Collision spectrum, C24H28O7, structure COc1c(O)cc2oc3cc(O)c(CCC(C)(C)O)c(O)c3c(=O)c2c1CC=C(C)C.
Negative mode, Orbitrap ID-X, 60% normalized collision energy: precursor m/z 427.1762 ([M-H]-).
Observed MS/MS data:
peak 284.0316 / 10 [C15H8O6-]; peak 299.0551 / 13 [C16H11O6-]; peak 311.0550 / 22 [C17H11O6-]; peak 339.0863 / 17 [C19H15O6-]; peak 353.1021 / 69 [C20H17O6-]; peak 357.0969 / 63 [C19H17O7-]; peak 369.0968 / 100; peak 395.1490 / 24 [C23H23O6-]
